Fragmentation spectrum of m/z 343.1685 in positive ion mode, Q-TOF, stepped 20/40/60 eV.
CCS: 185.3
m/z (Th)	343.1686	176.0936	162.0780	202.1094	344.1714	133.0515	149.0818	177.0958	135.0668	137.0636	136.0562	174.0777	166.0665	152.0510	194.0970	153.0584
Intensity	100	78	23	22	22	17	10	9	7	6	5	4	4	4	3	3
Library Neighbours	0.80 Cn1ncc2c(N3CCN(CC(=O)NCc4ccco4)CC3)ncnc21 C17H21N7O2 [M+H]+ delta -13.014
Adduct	[M+H]+
Formula	C17H19FN6O
Fragments	176.0936 C8H10N5+, 137.0636 C8H8FN+, 135.0668 C6H7N4+
Smiles	COc1cc(N2CCN(c3ncnc4c3cnn4C)CC2)ccc1F
